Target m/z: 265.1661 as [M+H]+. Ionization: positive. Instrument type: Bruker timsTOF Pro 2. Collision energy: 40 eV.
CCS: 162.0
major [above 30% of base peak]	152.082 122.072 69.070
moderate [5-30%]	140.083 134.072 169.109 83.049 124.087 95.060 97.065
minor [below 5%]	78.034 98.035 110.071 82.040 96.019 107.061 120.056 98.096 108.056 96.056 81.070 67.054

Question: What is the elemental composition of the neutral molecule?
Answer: C13H20N4O2
Question: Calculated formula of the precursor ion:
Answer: C13H21N4O2+
Question: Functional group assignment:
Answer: amide
Question: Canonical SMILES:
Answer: [nH]1ncnc1C1OCCC1CNC(=O)C1CCCC1
Question: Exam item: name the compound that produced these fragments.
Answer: rac-N-{[(2R,3R)-2-(1H-1,2,4-triazol-5-yl)oxolan-3-yl]methyl}cyclopentanecarboxamide
